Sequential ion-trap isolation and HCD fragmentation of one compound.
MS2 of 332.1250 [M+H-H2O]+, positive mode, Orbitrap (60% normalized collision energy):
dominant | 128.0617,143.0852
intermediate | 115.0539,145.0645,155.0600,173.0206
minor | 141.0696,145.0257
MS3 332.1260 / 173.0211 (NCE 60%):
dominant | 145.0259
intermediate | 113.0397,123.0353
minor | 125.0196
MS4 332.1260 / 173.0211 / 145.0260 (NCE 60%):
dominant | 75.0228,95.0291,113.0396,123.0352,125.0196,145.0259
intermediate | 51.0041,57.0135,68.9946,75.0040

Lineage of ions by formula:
C19H17F3NO+, minus C11H13N gives C8H4F3O+, minus CO gives C7H4F3+
FORMULA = C19H18F3NO2
SMILES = O=C(NCC1(O)CCc2ccccc2C1)c1ccccc1C(F)(F)F
